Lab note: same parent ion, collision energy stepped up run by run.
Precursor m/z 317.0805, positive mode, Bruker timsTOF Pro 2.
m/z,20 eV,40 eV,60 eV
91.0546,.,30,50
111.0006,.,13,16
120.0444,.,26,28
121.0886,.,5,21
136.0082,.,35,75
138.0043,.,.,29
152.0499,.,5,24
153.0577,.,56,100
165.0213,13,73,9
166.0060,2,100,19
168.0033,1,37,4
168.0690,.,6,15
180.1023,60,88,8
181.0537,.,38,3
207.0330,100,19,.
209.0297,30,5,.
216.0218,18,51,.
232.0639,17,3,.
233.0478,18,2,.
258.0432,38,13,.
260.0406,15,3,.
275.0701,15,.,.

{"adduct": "[M+H]+", "fragments": "275.0701 C13H12ClN4O+; 233.0478 C12H10ClN2O+; 216.0218 C12H7ClNO+; 207.0330 C10H8ClN2O+; 181.0537 C9H10ClN2+; 168.0690 C11H8N2+; 166.0060 C8H5ClNO+; 165.0213 C8H6ClN2+", "formula": "C15H13ClN4O2", "smiles": "Cc1nc(C(NC(=O)c2ccc[nH]2)c2ccc(Cl)cc2)no1", "name": "N-[(4-chlorophenyl)(5-methyl-1,2,4-oxadiazol-3-yl)methyl]-1H-pyrrole-2-carboxamide"}
